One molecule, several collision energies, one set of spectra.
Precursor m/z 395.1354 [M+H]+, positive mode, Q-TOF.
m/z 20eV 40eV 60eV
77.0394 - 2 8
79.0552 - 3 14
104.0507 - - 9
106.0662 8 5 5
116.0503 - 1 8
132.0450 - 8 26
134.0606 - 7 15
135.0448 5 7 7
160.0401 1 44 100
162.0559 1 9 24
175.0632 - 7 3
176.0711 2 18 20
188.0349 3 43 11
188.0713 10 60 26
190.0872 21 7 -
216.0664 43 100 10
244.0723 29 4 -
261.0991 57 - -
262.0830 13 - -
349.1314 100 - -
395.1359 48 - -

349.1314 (C19H17N4O3+) dominates at low energy and 160.0401 (C9H6NO2+) at high energy.
Question: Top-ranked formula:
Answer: C20H18N4O5
Question: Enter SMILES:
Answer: Cc1c(C(=O)NC(C(=O)O)c2ccccc2)nnn1-c1ccc2c(c1)OCCO2
Question: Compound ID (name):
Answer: (2S)-2-{[1-(2,3-dihydro-1,4-benzodioxin-6-yl)-5-methyl-1H-1,2,3-triazol-4-yl]formamido}-2-phenylacetic acid
